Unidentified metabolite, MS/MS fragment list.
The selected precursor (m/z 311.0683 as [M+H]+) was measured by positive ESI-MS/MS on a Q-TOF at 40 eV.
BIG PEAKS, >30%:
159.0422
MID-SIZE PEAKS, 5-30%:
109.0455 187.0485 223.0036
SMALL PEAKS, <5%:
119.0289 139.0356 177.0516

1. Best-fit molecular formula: C11H13F3N2O3S
2. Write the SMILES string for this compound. Cc1ccc(S(=O)(=O)N(C)CC(N)=O)cc1C(F)(F)F
